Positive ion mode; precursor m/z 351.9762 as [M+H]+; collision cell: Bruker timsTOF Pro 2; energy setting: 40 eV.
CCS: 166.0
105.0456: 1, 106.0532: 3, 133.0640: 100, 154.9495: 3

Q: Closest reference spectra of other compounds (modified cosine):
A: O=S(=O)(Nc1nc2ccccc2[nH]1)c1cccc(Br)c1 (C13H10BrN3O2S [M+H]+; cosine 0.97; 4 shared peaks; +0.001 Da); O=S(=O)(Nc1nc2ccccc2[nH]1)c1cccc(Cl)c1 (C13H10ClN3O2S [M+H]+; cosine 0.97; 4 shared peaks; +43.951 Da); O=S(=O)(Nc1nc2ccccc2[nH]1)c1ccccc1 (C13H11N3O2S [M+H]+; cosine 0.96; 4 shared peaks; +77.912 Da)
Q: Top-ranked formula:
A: C13H10BrN3O2S
Q: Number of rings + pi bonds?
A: 10
Q: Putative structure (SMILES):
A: O=S(=O)(Nc1nc2ccccc2[nH]1)c1ccccc1Br
